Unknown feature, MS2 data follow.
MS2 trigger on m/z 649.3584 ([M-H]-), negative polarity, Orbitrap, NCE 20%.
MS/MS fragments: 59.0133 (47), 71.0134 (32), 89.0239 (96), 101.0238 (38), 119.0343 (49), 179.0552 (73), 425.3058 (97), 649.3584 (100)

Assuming [M-H]-, what neutral mass results? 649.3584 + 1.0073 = 650.3657 Da.
Mass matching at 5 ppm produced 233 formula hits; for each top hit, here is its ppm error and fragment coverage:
C34H49F3N4O5 +0.3 ppm, 100%
C30H54F4O10 +0.6 ppm, 100%
C32H46N10O5 +0.6 ppm, 100%
C36H55FO7S +0.7 ppm, 100%
C35H54O11 -1.4 ppm, 100%
Equal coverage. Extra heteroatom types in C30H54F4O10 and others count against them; C35H54O11 stands (-1.4 ppm, RDBE 9).
Reading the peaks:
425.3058 C28H41O3-, loss of C7H12O8
179.0552 C6H11O6-, loss of C29H42O5
119.0343 C4H7O4-, loss of C31H46O7
89.0239 C3H5O3-, loss of C32H48O8
59.0133 C2H3O2-, loss of C33H50O9; acetate or sugar cross-ring ion
For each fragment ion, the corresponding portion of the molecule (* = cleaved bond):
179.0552 *OC1OC(CO)C(O)C(O)C1O
119.0343 *OC(CO)C(O)C(*)O
These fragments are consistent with Fallaxsaponin A, C35H54O11 (CC1(C)CCC2(C(=O)O)CCC3=C(CCC4C3(C)CCC3C4(C)CC(O)C(OC4OC(CO)C(O)C(O)C4O)C3(C)C(=O)O)C2C1).
